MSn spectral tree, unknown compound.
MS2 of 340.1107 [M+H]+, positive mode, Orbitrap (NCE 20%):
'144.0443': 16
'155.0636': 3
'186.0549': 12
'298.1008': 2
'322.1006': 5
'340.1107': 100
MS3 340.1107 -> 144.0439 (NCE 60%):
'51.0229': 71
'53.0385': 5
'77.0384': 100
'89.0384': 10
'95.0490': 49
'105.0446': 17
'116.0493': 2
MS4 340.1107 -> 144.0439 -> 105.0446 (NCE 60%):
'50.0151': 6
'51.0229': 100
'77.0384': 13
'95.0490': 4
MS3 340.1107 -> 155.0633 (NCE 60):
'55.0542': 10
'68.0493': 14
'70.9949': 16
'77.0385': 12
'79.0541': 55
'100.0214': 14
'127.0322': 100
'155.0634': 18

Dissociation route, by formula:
C18H18N3O2S+ -(C9H12N2OS)-> C9H6NO+
C18H18N3O2S+ -(C11H7NO2)-> C7H11N2S+
Formula	C18H17N3O2S
Smiles	Cc1onc(-c2ccccc2)c1C(=O)Nc1nc2c(s1)CCCC2
Name	5-methyl-3-phenyl-N-(4,5,6,7-tetrahydro-1,3-benzothiazol-2-yl)-1,2-oxazole-4-carboxamide
